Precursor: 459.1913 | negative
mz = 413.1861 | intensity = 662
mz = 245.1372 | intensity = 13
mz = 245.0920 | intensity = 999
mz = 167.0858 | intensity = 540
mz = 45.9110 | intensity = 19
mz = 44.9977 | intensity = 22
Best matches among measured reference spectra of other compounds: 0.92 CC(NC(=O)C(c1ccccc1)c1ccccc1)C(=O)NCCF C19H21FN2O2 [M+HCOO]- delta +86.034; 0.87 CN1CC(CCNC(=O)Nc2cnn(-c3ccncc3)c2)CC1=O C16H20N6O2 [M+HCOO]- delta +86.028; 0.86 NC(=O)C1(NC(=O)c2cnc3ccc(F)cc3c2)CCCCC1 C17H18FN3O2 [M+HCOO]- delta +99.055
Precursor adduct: [M+HCOO]-
Neutral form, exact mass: 414.1943
Formula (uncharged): C26H26N2O3
Molecular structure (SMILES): O=C(NCC1CCCO1)c1cccc(NC(=O)C(c2ccccc2)c2ccccc2)c1
Record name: 3-[(diphenylacetyl)amino]-N-(tetrahydro-2-furanylmethyl)benzamide
MS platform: Orbitrap ID-X
Energy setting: NCE 20%
